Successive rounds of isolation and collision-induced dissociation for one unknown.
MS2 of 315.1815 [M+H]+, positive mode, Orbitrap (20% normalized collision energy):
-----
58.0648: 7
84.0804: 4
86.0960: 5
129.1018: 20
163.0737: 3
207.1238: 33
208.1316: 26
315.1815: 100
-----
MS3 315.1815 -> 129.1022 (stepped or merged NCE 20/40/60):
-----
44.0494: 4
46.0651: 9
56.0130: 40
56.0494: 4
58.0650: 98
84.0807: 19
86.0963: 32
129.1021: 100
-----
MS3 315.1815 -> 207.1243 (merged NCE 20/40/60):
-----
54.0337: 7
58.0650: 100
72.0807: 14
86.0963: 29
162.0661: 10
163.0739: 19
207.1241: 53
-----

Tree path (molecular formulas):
C17H23N4O2+ -(C7H8O)-> C10H15N4O+
Q: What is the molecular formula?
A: C17H22N4O2
Q: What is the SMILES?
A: Cc1ccc(OCc2nc(C#N)c(NCCCN(C)C)o2)cc1
